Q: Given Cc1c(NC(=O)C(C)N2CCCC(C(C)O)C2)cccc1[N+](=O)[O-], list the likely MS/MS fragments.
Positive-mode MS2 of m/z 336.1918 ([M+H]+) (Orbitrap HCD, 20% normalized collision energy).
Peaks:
Strong: 156.1381 336.1912 | Medium: 250.1182 | Weak: 138.1276 318.1808
